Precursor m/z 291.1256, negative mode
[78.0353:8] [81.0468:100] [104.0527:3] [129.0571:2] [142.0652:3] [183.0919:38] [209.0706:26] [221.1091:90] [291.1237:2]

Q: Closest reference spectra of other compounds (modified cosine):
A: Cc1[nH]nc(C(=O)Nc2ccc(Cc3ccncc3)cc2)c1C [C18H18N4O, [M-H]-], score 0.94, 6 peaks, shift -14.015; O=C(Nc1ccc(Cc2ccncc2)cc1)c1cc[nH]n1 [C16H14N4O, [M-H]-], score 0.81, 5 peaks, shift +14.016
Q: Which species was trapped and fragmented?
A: [M-H]-
Q: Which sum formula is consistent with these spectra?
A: C17H16N4O
Q: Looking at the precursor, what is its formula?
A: C17H15N4O-
Q: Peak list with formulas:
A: 209.0706 C13H9N2O-; 183.0919 C12H11N2-; 81.0468 C4H5N2-
Q: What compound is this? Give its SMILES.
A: Cc1c[nH]nc1C(=O)Nc1ccc(Cc2ccncc2)cc1
Q: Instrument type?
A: Bruker timsTOF Pro 2
Q: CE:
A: 40 eV
Q: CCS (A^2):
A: 178.7
